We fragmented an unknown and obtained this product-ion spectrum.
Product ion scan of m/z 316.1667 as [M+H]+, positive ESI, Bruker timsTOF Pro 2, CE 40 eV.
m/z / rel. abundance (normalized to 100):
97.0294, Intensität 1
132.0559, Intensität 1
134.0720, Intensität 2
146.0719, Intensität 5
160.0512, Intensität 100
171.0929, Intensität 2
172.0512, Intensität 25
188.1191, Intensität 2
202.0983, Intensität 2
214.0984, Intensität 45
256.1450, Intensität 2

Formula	C17H21N3O3
Smiles	COC1(C(=O)Nc2nc3ccccc3n2CC2CC2)CCOC1
